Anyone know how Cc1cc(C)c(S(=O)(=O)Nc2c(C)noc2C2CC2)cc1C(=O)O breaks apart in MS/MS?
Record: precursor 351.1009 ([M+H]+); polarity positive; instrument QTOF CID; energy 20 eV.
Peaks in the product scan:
S [> 30 %]: m/z 197.0275, 149.0607, 138.0795, 351.1009, 333.0907
M [5–30 %]: m/z 125.0428, 213.0220, 177.0670, 123.0560, 112.0764
